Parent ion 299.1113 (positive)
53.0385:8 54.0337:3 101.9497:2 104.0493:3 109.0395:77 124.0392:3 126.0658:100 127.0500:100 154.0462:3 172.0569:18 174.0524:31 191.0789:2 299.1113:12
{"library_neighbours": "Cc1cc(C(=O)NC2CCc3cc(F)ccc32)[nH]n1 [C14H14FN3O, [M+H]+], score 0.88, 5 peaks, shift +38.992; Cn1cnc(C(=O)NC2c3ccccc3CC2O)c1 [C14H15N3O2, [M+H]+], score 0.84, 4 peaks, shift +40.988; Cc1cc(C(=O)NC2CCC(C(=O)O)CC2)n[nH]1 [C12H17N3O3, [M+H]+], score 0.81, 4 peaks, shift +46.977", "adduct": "[M+H]+", "candidate_formulas": "C13H13F3N4O (-0.4 ppm), C13H21F3S2 (+1.2 ppm), C8H19FN6OS2 (-1.9 ppm), C15H17ClF2N2 (-2.7 ppm), C14H18O7 (-4.1 ppm); 20 CHNOPSFCl formulas within 5 ppm", "formula": "C13H13F3N4O", "smiles": "Cc1cc(C(=O)NC(C)c2ccc(C(F)(F)F)nc2)n[nH]1", "instrument": "Orbitrap ID-X", "collision_energy": "merged NCE 20/30/60"}
